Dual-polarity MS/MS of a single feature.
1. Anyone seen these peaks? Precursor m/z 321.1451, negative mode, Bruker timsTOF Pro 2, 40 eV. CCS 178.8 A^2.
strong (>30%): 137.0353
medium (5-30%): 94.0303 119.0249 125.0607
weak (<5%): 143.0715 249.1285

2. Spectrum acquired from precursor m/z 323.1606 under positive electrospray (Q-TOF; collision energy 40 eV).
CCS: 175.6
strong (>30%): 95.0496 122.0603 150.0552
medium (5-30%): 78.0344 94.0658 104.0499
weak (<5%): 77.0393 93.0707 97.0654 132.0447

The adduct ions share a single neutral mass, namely 322.1524 from 321.1451 as [M-H]-; 322.1533 from 323.1606 as [M+H]+.
What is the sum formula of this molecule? C16H22N2O5
Determine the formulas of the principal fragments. from the [M+H]+ precursor, 150.0552 C8H8NO2+; 122.0603 C7H8NO+; 104.0499 C7H6N+; 95.0496 C6H7O+; 78.0344 C5H4N+
Which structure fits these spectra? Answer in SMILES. CCOc1cccnc1C(=O)NCC(C(=O)O)C1CCOCC1
